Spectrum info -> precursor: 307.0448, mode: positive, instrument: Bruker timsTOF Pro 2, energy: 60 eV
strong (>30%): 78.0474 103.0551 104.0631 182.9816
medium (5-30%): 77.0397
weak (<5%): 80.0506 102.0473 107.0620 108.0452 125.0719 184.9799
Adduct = [M+H]+
Formula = C14H15BrN2O
Precursor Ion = C14H16BrN2O+
Fragments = 182.9816 C8H8Br+, 104.0631 C8H8+, 103.0551 C8H7+, 102.0473 C8H6+, 77.0397 C6H5+
Diagnostic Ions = 77.0397 = phenyl
Groups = alcohol; benzene ring; pyridine; aryl bromide
Smiles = Cc1ccc(CNc2ccc(CO)cn2)c(Br)c1
